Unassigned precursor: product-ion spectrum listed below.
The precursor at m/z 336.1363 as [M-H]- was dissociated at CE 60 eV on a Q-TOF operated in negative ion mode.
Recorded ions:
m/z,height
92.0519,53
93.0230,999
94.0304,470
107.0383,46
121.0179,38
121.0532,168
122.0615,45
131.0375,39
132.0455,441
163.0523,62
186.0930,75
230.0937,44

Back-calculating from [M-H]-, 336.1363 + 1.0073 yields a neutral mass of 337.1436 Da.
Mass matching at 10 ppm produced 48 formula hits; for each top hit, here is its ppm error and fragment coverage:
C16H20FN3O4 -0.6 ppm, 100%
C12H19N9OS +0.7 ppm, 100%
C19H19N3O3 +2.8 ppm, 100%
Coverage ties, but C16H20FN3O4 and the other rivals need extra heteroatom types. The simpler C19H19N3O3 is right (+2.8 ppm; RDBE 12).
Key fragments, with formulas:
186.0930 C12H12NO-, loss of C7H6N2O2
163.0523 C8H7N2O2-, loss of C11H11NO
132.0455 C8H6NO-, loss of C11H12N2O2
94.0304 C5H4NO-, loss of C14H14N2O2
93.0230 C5H3NO-, loss of C14H15N2O2
Parts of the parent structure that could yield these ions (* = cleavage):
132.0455 *c1nc2cccc(C)c2o1
94.0304 *c1ccc(O)cn1
93.0230 *c1ccc(O)cn1
Spectrum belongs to 6-[4-(7-methyl-1,3-benzoxazol-2-yl)piperidine-1-carbonyl]pyridin-3-ol (C19H19N3O3); structure given as Cc1cccc2nc(C3CCN(C(=O)c4ccc(O)cn4)CC3)oc12.
